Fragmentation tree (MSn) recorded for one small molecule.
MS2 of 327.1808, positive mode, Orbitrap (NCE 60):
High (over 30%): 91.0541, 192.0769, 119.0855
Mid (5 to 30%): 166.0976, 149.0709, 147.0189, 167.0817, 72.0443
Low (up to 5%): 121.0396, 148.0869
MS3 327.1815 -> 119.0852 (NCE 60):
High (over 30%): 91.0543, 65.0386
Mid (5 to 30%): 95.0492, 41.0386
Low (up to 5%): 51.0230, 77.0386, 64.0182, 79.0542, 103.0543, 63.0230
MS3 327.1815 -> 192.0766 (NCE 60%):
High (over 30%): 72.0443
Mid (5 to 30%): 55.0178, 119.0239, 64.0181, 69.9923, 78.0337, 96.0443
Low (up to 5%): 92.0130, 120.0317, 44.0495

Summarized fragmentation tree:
C18H23N4O2+ -(C9H12N4O2)-> C9H11+
C18H23N4O2+ -(C9H13N)-> C9H10N3O2+
Adduct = [M+H]+
Formula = C18H22N4O2
Smiles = CN(C)C(=O)c1ccnc(NC(=O)NC(C)(C)c2ccccc2)c1
